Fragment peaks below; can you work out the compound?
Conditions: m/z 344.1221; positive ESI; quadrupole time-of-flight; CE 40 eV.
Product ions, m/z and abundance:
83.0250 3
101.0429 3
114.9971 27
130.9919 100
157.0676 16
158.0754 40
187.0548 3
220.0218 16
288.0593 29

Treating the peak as [M+H]+ leaves a neutral of 344.1221 - 1.0073 = 343.1148 Da.
There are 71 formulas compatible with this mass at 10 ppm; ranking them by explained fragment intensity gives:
C10H22FN5O3S2 0.0 ppm, 100%
C13H21N5O2S2 +3.4 ppm, 100%
C8H13F4N9O2 +5.8 ppm, 100%
Fragment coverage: C13H21N5O2S2 equals C8H13F4N9O2. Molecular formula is C13H21N5O2S2 (+3.4 ppm, RDBE 6).
Assign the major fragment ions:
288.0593 C9H14N5O2S2+, loss of butene (C4H8)
220.0218 C6H10N3O2S2+, loss of C7H12N2
187.0548 C7H11N2O2S+, loss of C6H11N3S
158.0754 C6H12N3S+, loss of C7H10N2O2S
130.9919 C3H3N2O2S+, loss of C10H19N3S
114.9971 C3H3N2OS+, loss of C10H19N3OS
Possible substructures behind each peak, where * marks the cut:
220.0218 *S(=O)(=O)Nc1nnc(CC(C)C)s1
187.0548 *S(=O)(=O)c1cnn(C(C)(C)C)c1
158.0754 *Nc1nnc(CC(C)C)s1
130.9919 *n1cc(S(*)(=O)=O)cn1
Pretty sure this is CC(C)Cc1nnc(NS(=O)(=O)c2cnn(C(C)(C)C)c2)s1 - formula checks out as C13H21N5O2S2.
